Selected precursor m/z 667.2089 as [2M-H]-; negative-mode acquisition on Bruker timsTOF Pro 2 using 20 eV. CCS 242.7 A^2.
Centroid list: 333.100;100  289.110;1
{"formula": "C15H15FN4O4", "fragments": "333.100 C15H14FN4O4-", "rdbe": "10"}
